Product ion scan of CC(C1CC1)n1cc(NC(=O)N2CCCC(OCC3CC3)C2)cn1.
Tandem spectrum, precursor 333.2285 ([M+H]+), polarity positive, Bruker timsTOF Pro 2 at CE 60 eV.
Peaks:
67.055 5 C5H7+
69.071 4 C5H9+
82.029 3 C4H4NO+
82.040 7 C3H4N3+
82.066 6 C5H8N+
84.081 100 C5H10N+
102.091 5 C5H12NO+
110.035 55 C4H4N3O+
122.035 18 C5H4N3O+
164.082 2 C8H10N3O+
